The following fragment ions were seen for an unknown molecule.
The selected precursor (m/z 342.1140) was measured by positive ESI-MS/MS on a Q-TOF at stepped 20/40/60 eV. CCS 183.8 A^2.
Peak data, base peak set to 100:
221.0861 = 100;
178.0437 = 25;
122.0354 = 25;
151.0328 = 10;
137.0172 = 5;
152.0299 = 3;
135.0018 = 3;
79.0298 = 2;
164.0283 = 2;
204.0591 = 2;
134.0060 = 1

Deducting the [M+H]+ adduct from the precursor gives 342.1140 - 1.0073 = 341.1067 Da.
Note: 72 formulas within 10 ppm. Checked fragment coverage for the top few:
C12H16FN7O2S -0.9 ppm, 100%
C15H15N7OS +2.5 ppm, 100%
C11H15N7O6 -4.9 ppm, 100%
Product-ion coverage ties C15H15N7OS with C11H15N7O6; formula assigned as C15H15N7OS (+2.5 ppm, RDBE 12).
Annotated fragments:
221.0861 C10H13N4S+, loss of C5H3N3O
178.0437 C8H8N3S+, loss of C7H8N4O
137.0172 C6H5N2S+, loss of C9H11N5O
122.0354 C5H4N3O+, loss of C10H12N4S
Annotated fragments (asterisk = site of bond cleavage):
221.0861 *N1CCN(c2ncnc3sccc23)CC1
137.0172 *c1ncnc2sccc12
122.0354 *C(=O)Nc1ccncn1
Correct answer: C1CN(c2ncnc3sccc23)CCN1C(=O)Nc1ccncn1 with formula C15H15N7OS
